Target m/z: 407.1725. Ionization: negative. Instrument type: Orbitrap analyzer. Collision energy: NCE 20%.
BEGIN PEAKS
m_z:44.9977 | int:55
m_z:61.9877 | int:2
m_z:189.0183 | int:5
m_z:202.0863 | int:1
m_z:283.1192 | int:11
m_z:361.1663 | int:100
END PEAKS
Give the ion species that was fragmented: [M+HCOO]-
What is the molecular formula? C21H22N4O2
Best-matching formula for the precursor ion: C22H23N4O4-
Structure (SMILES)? Cn1cc(C(=O)NCC2(C(O)c3ccccc3)CC2)c(-c2cccnc2)n1
